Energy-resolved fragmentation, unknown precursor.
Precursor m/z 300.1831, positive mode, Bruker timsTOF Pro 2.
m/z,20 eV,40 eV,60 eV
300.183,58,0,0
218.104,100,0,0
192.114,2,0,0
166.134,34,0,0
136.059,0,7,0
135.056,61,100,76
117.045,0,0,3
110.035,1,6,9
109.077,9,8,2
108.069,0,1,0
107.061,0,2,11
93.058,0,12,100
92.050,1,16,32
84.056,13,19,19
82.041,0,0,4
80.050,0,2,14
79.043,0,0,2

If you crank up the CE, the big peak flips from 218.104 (C10H12N5O+) to 93.058 (C6H7N+).
{"adduct": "[M+H]+", "fragments": "218.104 C10H12N5O+, 166.134 C9H16N3+, 135.056 C7H7N2O+, 107.061 C6H7N2+, 93.058 C6H7N+, 92.050 C6H6N+, 84.056 C3H6N3+, 80.050 C5H6N+", "formula": "C16H21N5O", "smiles": "O=C(NCc1ccncc1)Nc1ccnn1C1CCCCC1", "name": "3-(1-cyclohexyl-1H-pyrazol-5-yl)-1-[(pyridin-4-yl)methyl]urea"}
